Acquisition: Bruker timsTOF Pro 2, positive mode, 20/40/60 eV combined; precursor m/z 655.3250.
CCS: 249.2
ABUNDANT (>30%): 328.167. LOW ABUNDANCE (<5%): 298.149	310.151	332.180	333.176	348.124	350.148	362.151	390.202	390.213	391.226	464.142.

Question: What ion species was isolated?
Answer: [2M+H]+
Question: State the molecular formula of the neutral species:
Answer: C18H21N3O3
Question: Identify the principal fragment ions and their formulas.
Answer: 328.167 C18H22N3O3+
Question: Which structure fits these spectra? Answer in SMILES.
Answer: COC(=O)C1CCn2c(nnc2C2CCOC2c2ccccc2)C1
